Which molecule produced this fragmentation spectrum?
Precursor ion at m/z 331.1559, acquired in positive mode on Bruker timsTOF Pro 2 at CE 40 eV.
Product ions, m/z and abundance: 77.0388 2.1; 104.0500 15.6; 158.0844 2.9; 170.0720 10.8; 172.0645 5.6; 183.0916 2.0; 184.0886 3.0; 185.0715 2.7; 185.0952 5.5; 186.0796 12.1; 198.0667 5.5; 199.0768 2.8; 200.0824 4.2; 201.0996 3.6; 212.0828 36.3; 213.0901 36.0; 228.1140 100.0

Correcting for [M+H]+, the parent compound comes out at 331.1559 - 1.0073 = 330.1486 Da.
Q: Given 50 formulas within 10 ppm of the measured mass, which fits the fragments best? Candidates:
C12H20ClFN8 +0.8 ppm, 92%
C20H18N4O +1.7 ppm, 97%
C17H19FN4O2 -1.8 ppm, 99%
C10H16F2N10O +2.9 ppm, 93%
Result: C20H18N4O (+1.7 ppm, RDBE 14). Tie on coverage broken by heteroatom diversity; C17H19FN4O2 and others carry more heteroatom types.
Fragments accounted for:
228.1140 C13H14N3O+, loss of C7H5N
213.0901 C12H11N3O+, loss of C8H8N
212.0828 C12H10N3O+, loss of C8H9N
200.0824 C11H10N3O+, loss of C9H9N
198.0667 C11H8N3O+, loss of C9H11N
170.0720 C10H8N3+, loss of C10H11NO
104.0500 C7H6N+, loss of C13H13N3O
Structural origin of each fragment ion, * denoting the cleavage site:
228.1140 *CCN(*)C(=O)c1cnc(-c2ccccc2)nc1
213.0901 *CN(*)C(=O)c1cnc(-c2ccccc2)nc1
212.0828 *CN(*)C(=O)c1cnc(-c2ccccc2)nc1
200.0824 *N(*)C(=O)c1cnc(-c2ccccc2)nc1
Correct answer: c1(-c2ccccc2)ncc(C(=O)N2CCN(C)c3ccccc32)cn1 with formula C20H18N4O
Isomers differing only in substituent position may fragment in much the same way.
